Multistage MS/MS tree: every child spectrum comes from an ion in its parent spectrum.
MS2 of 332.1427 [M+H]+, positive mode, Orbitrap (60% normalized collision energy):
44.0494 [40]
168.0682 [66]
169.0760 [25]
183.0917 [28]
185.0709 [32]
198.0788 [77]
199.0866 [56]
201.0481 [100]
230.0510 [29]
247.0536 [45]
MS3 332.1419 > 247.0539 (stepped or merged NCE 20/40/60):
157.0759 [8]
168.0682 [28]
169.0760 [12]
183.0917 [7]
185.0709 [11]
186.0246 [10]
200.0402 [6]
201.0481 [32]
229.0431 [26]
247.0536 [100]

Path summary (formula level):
C17H22N3O2S+ -(C5H11N)-> C12H11N2O2S+
Formula: C17H21N3O2S
Name: 2-BUTYL-4-(4-METHYLPHENYL)-3,4-DIHYDRO-2H-PYRIDO[2,3-E][1,2,4]THIADIAZINE 1,1-DIOXIDE
Smiles: c1cc(C)ccc1N1CN(CCCC)S(=O)(=O)c2cccnc21
